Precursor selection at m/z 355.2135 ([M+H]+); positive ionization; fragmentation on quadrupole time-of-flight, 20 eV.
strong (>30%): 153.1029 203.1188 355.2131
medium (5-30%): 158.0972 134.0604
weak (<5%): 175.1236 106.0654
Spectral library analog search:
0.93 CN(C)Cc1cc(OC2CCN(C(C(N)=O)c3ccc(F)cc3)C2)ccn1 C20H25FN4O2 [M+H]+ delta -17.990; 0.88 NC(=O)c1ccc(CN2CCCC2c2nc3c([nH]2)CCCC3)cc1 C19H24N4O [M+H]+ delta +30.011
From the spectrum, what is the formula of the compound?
C20H26N4O2
Note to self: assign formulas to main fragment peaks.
203.1188 C12H15N2O+, 175.1236 C11H15N2+, 158.0972 C11H12N+, 153.1029 C8H13N2O+, 134.0604 C8H8NO+
Which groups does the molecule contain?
amide; tertiary amine; benzene ring; pyridine; pyrrolidine
Give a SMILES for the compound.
CN(C)Cc1cc(OC2CCN(C(C(N)=O)c3ccccc3)C2)ccn1
